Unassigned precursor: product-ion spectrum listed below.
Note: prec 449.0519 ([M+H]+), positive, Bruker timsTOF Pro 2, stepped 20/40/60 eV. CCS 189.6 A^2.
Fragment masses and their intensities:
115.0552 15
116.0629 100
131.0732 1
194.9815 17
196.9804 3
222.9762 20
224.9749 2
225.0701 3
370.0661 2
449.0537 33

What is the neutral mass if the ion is [M+H]+? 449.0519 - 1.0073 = 448.0446 Da.
The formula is C20H21BrN2O3S (-2.2 ppm, RDBE 11).
Major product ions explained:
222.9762 C10H8BrO+, loss of C10H14N2O2S
194.9815 C9H8Br+, loss of C11H14N2O3S
116.0629 C9H8+, loss of C11H14BrN2O3S
115.0552 C9H7+, loss of C11H15BrN2O3S
Identified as CS(=O)(=O)N1CCN(C(=O)C2(c3cccc(Br)c3)CC2)Cc2ccccc21 (molecular formula C20H21BrN2O3S).
